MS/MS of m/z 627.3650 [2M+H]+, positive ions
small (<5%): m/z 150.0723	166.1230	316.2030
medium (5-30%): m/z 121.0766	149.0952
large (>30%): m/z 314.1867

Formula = C18H23N3O2
Rdbe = 9
Smiles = Cc1cc(CCNC(=O)C2CCCc3[nH]ncc32)cc(C)c1O
Instrument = Bruker timsTOF Pro 2
Collision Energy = 40 eV
Ccs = 237.1
